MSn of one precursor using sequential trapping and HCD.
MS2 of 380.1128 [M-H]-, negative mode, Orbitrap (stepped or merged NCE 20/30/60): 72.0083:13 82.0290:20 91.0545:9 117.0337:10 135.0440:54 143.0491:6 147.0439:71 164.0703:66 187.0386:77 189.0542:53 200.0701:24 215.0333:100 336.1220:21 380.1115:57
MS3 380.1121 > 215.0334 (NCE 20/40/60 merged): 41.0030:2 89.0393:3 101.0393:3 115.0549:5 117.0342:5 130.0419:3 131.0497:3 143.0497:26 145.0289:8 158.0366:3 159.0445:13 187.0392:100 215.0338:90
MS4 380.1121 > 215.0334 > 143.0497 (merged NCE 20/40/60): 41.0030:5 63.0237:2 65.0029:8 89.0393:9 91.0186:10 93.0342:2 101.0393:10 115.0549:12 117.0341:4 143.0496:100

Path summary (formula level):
C21H18NO6- -(C9H11NO2)-> C12H7O4- -(C2O3)-> C10H7O-
{"formula": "C21H19NO6", "class": "Carboxylic acids and derivatives", "smiles": "Cc1c(CC(=O)NC(Cc2ccccc2)C(=O)O)c(=O)oc2cc(O)ccc12", "name": "EiM07-28439"}
